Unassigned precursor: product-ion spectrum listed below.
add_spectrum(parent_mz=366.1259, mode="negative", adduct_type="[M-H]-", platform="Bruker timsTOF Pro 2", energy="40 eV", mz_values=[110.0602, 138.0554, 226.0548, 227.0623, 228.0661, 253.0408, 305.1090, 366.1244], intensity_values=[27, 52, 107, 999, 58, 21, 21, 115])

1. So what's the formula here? C20H18FN3O3
2. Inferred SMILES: O=C1CCCCC(C(=O)Nc2ccc3nc(-c4ccc(F)cc4)oc3c2)N1
